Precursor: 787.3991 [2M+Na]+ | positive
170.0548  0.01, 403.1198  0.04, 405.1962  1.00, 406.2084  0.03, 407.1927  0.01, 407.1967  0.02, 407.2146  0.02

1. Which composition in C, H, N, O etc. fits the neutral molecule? C23H27FN2O2
2. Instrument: Bruker timsTOF Pro 2
3. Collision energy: 60 eV
4. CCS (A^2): 276.6
